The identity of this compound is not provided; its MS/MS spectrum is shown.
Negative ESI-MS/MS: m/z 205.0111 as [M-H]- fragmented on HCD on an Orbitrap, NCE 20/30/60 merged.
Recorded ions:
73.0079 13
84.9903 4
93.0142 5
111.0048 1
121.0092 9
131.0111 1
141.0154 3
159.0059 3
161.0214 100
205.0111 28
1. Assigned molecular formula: C8H5F3O3
2. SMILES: O=C(O)c1cc(O)cc(C(F)(F)F)c1
3. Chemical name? 3-hydroxy-5-(trifluoromethyl)benzoic Acid
